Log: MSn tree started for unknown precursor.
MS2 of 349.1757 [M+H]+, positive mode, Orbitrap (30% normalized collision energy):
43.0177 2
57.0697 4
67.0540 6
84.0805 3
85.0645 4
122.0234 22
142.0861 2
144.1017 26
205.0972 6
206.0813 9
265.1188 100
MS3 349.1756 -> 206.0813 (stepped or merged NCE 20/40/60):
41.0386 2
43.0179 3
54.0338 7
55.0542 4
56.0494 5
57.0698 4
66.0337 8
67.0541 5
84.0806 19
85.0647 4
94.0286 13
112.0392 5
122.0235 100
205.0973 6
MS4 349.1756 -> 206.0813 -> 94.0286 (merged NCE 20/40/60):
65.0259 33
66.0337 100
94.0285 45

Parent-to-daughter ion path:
C18H25N2O5+ -(C7H13NO2)-> C11H12NO3+ -(C6H8O2)-> C5H4NO+
formula	C18H24N2O5
smiles	C(=O)(c1ccc(OC2CCOCC2)nc1)N1CCCCC1C(=O)OC
name	methyl 1-[6-(oxan-4-yloxy)pyridine-3-carbonyl]piperidine-2-carboxylate
